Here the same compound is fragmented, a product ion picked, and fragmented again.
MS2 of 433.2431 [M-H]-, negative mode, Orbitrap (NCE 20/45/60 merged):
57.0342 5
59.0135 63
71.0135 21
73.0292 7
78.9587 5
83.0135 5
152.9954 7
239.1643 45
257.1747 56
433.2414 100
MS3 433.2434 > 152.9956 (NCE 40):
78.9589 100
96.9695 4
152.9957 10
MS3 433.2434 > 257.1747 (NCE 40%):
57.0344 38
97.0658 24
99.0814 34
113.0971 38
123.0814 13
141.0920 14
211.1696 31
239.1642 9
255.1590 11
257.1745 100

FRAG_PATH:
C21H37O9- -(C7H12O5)-> C14H25O4-
1. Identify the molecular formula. C21H38O9
2. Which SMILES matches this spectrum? COCC1OC(OC(CCCCCC(C)=O)CCCCCC(=O)O)C(O)C(O)C1O
